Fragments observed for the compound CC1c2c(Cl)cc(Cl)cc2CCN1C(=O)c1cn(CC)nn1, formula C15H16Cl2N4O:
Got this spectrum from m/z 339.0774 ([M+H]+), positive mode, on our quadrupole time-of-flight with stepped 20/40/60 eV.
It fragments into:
339.079 : 59 [C15H17Cl2N4O+]
311.071 : 39
256.029 : 7
254.015 : 17
238.019 : 18
214.019 : 100 [C10H10Cl2N+]
203.050 : 7
200.004 : 17 [C9H8Cl2N+]
199.008 : 7 [C10H9Cl2+]
197.988 : 10 [C9H6Cl2N+]
164.040 : 18 [C10H9Cl+]
162.024 : 25 [C10H7Cl+]
129.070 : 46 [C10H9+]
128.063 : 13 [C10H8+]
127.055 : 8 [C10H7+]
98.061 : 97 [C5H8NO+]
80.050 : 37 [C5H6N+]
CCS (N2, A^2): 175.2
